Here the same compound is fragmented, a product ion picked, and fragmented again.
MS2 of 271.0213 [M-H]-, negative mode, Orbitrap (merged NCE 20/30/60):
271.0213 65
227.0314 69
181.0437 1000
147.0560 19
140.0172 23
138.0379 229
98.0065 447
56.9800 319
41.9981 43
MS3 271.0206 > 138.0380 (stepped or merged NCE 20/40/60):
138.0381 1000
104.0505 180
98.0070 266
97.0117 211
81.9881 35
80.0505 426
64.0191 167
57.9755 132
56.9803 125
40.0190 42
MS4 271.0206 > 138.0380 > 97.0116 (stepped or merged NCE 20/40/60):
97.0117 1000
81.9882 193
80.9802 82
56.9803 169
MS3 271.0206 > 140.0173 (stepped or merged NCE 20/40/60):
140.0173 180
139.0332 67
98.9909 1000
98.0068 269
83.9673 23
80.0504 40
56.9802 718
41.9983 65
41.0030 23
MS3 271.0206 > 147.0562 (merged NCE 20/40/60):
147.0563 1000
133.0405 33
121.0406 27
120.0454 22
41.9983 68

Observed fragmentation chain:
C10H11N2O3S2- -(C4H5NO2S)-> C6H6NOS-
Suggest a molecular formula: C10H12N2O3S2. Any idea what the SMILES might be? Cc1nc(C(=O)NC2(C(=O)O)CCSC2)cs1.
